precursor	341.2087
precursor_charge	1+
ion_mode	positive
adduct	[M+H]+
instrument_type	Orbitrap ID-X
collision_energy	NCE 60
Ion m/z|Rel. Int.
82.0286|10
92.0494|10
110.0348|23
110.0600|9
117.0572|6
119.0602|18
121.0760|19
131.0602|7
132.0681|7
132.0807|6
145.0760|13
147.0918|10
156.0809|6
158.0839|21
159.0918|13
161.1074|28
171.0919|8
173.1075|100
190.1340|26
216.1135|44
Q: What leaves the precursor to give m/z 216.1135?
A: C6H11N3
Q: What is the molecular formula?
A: C18H24N6O
Q: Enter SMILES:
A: c1cnc2c(c1)N1CCCC1CN(C(=O)Nc1cnn(C(C)C)c1)C2
